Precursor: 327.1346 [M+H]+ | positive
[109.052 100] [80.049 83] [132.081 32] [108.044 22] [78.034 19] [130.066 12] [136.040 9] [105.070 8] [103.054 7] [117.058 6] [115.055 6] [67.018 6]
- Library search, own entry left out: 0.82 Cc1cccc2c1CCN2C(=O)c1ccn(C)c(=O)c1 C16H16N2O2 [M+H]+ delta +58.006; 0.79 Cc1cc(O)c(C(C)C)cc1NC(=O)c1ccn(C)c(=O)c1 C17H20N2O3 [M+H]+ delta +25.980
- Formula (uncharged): C18H18N2O4
- Label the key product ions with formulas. 136.040 C7H6NO2+, 132.081 C9H10N+, 130.066 C9H8N+, 109.052 C6H7NO+, 108.044 C6H6NO+, 105.070 C8H9+, 80.049 C5H6N+, 78.034 C5H4N+
- What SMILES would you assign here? COC(=O)C1c2ccccc2CCN1C(=O)c1ccn(C)c(=O)c1
- MS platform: Bruker timsTOF Pro 2
- Which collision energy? 60 eV
- Collision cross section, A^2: 180.7
